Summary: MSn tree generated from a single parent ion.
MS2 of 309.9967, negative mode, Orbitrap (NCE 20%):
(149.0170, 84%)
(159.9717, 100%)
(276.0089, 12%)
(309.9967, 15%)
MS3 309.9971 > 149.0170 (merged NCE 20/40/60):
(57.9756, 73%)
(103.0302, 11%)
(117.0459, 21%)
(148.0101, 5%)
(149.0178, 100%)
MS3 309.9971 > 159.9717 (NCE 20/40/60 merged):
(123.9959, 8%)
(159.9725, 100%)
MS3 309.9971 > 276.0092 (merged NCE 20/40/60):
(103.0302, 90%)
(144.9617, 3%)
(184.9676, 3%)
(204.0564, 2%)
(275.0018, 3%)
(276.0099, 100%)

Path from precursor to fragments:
C13H10Cl2N3S- -(C7H6N2S)-> C6H4Cl2N-
C13H10Cl2N3S- -(H2S)-> C13H8Cl2N3-
Selected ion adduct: [M-H]-
Molecular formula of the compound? C13H11Cl2N3S
2D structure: SC(=NCc1cccnc1)Nc1ccc(Cl)c(Cl)c1
